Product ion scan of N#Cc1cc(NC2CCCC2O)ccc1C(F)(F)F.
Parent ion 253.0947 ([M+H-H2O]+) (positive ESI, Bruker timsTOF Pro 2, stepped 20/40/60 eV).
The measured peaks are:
ABUNDANT, over 30%: 253.0950 [C13H12F3N2+], 233.0890 [C13H11F2N2+] | LESS ABUNDANT, 5 to 30%: 205.0572 [C11H7F2N2+], 213.0822 [C13H10FN2+], 152.0310 [C8H4F2N+], 155.0604 [C10H7N2+], 191.0417 [C10H5F2N2+], 170.0210 [C8H3F3N+], 185.0507 [C11H6FN2+], 158.0402, 165.0445, 197.0318 [C9H4F3N2+], 179.0413 [C9H5F2N2+], 193.0765, 173.0514 [C10H6FN2+], 125.0202 [C7H3F2+]
